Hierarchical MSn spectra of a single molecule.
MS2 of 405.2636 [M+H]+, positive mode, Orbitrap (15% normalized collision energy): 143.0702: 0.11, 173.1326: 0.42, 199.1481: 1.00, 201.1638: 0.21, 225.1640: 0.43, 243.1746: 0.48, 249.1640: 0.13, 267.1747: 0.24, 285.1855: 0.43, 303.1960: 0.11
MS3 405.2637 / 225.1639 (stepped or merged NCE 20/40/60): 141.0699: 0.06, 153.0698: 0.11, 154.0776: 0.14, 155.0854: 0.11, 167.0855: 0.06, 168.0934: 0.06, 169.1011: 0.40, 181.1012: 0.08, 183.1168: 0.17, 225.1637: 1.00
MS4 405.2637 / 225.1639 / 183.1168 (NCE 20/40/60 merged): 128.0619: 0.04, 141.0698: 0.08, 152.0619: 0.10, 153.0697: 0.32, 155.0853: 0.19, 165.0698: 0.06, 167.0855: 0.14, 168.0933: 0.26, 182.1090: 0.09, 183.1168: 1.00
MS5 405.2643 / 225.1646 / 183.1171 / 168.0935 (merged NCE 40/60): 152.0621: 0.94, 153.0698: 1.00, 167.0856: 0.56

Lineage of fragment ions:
C24H37O5+, minus C7H16O5 gives C17H21+, minus C3H6 gives C14H15+, minus CH3 gives C13H12+
{"formula": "C24H36O5", "class": "Lactones / Delta valerolactones", "np_class": "Polyketides / Cyclic polyketides / Monacolins and Monacolin derivatives", "name": "lovastatin", "smiles": "C1C(O)CC(=O)OC1CCC1C(C)C=CC2=CC(C)CC(OC(=O)C(C)CC)C21"}
